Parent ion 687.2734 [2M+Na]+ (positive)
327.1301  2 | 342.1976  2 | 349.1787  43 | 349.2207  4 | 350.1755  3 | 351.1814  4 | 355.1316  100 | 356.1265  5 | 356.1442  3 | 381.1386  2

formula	C15H20N6OS
fragments	355.1316 C15H20N6NaOS+
rdbe	9
instrument	Bruker timsTOF Pro 2
collision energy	20 eV
ccs	253.2
